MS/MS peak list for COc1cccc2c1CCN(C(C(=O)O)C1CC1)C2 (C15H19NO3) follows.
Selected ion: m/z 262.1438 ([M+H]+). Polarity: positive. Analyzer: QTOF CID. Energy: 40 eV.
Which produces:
81.0341|23 C5H5O+
82.0656|13 C5H8N+
91.0546|22 C7H7+
99.0441|17 C5H7O2+
105.0704|37 C8H9+
110.0603|15 C6H8NO+
117.0702|16 C9H9+
132.0575|16 C9H8O+
132.0806|30 C9H10N+
135.0809|100 C9H11O+
146.0597|14 C9H8NO+
147.0781|47
148.0770|11 C9H10NO+
160.0765|17 C10H10NO+
162.0918|39 C10H12NO+
164.1077|61 C10H14NO+
176.1072|15 C11H14NO+
186.0918|11 C12H12NO+
200.1077|35 C13H14NO+
216.1388|56 C14H18NO+
CCS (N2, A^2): 159.7
